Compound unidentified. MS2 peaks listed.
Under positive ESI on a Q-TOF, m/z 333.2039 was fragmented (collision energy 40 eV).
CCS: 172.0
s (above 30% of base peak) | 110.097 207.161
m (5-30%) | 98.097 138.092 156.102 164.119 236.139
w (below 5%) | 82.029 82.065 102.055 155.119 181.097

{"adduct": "[M+H]+", "formula": "C16H24N6O2", "smiles": "Cc1cc(NC(=O)CN2CCCC(Cn3nc(C)nc3C)C2)on1"}
